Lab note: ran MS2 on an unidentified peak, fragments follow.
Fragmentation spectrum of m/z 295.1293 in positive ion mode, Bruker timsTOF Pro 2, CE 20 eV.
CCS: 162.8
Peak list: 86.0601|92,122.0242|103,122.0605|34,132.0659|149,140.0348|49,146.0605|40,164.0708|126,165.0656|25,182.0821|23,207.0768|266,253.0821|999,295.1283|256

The [M+H]+ assignment implies a neutral mass of 295.1293 - 1.0073 = 294.1220 Da.
Formula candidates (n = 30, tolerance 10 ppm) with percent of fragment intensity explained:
C14H18N2O5 +1.5 ppm, 100%
C12H20F2N2O2S +2.3 ppm, 77%
C9H19ClN6O3 +4.4 ppm, 80%
C8H19N6O4P +5.0 ppm, 95%
C9H18F4N2O4 +6.0 ppm, 66%
We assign C14H18N2O5, which fits the MS/MS peaks best (+1.5 ppm; RDBE = 7).
Can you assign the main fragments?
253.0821 C11H13N2O5+, loss of propene (C3H6)
207.0768 C10H11N2O3+, loss of C4H8O2
164.0708 C9H10NO2+, loss of C5H9NO3
140.0348 C6H6NO3+, loss of C8H13NO2
132.0659 C5H10NO3+, loss of C9H9NO2
122.0242 C6H4NO2+, loss of C8H15NO3
86.0601 C4H8NO+, loss of C10H11NO4
We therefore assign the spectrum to CC(C)Oc1cccnc1C(=O)N1CCOC(C(=O)O)C1, a compound of formula C14H18N2O5.
